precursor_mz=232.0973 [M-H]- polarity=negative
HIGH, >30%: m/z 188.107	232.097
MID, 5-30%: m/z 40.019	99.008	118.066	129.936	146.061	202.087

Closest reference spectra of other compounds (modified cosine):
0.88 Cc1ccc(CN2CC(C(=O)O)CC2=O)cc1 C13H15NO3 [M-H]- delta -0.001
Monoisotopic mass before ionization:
233.1052
Possible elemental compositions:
C8H16ClN5O (+1.0 ppm), C11H17F2NS (-1.7 ppm), C7H16N5O2P (+1.8 ppm), C13H15NO3 (-2.6 ppm); 6 CHNOPSFCl formulas within 5 ppm
Empirical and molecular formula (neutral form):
C13H15NO3
Give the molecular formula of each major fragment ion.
202.087 C12H12NO2-; 188.107 C12H14NO-; 146.061 C9H8NO-; 118.066 C8H8N-; 40.019 C2H2N-
Report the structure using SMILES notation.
CC(c1ccccc1)N1CC(C(=O)O)CC1=O
Instrument:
Orbitrap ID-X
CE:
NCE 30
